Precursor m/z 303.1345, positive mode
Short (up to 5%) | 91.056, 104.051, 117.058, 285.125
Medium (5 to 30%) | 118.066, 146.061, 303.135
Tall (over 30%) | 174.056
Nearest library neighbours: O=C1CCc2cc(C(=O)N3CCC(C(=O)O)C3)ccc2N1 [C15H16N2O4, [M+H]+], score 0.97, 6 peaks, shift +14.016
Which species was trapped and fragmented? [M+H]+
Provide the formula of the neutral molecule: C16H18N2O4
Do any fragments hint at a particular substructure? 91.056 = benzyl/tropylium
What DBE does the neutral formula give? 9
Functional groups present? carboxylic acid, amide, lactam, benzene ring, piperidine
Structure, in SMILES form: O=C1CCc2cc(C(=O)N3CCCC(C(=O)O)C3)ccc2N1
Which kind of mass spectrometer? Bruker timsTOF Pro 2
Collision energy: 20/40/60 eV combined
CCS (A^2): 172.5
